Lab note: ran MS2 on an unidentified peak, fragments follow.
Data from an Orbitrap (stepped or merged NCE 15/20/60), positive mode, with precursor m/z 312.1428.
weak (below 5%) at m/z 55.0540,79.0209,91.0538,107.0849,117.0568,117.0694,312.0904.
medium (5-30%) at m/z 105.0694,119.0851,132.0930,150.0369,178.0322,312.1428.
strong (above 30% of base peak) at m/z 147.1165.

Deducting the [M+H]+ adduct from the precursor gives 312.1428 - 1.0073 = 311.1355 Da.
Considering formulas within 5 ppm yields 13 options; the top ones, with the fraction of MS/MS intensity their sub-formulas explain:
C16H22FNO2S 0.0 ppm, 100%
C14H16F3N5 -0.8 ppm, 85%
C19H21NOS +3.7 ppm, 100%
C11H17N7O4 +4.2 ppm, 99%
Equally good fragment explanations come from C19H21NOS and C16H22FNO2S. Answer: C19H21NOS, with +3.7 ppm error and RDBE 10.
Working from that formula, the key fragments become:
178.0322 C9H8NOS+, loss of C10H14
150.0369 C8H8NS+, loss of C11H14O
147.1165 C11H15+, loss of C8H7NOS
132.0930 C10H12+, loss of C9H10NOS
119.0851 C9H11+, loss of C10H11NOS
91.0538 C7H7+, loss of C12H15NOS; benzyl/tropylium
Fragment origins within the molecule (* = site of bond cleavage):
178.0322 *CN1C(=O)CSc2ccccc21
147.1165 *Cc1ccc(C(C)(C)C)cc1
132.0930 *c1ccc(C(C)(C)C)cc1
91.0538 *Cc1ccc(*)cc1
Spectrum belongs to 4-(4-tert-butylbenzyl)-2H-1,4-benzothiazin-3(4H)-one (C19H21NOS); structure given as CC(C)(C)c1ccc(CN2C(=O)CSc3ccccc32)cc1.
